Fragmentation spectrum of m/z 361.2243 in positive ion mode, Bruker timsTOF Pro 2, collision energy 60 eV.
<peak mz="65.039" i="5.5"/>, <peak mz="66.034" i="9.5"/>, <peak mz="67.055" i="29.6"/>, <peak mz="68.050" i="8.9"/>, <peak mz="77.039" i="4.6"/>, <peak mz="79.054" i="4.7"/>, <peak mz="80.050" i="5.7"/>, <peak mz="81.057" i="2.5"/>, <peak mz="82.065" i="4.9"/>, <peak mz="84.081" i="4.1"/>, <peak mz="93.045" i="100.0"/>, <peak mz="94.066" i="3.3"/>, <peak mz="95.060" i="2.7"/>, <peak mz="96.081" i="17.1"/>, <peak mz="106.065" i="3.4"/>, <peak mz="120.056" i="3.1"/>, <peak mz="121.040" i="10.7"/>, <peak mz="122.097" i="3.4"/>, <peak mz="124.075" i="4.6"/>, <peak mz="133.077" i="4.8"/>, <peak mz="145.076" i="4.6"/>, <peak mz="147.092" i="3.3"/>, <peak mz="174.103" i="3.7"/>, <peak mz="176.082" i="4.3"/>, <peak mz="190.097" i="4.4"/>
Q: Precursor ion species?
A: [M+H]+
Q: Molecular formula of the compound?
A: C19H28N4O3
Q: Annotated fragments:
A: 121.040 C6H5N2O+; 96.081 C6H10N+; 93.045 C5H5N2+; 67.055 C5H7+; 66.034 C4H4N+
Q: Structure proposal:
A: Cc1cnc(C(=O)N2CC(C)(C)OC3(CN(CC4(O)CCC4)C3)C2)cn1
Q: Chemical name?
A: 1-{[6,6-dimethyl-8-(5-methylpyrazine-2-carbonyl)-5-oxa-2,8-diazaspiro[3.5]nonan-2-yl]methyl}cyclobutan-1-ol
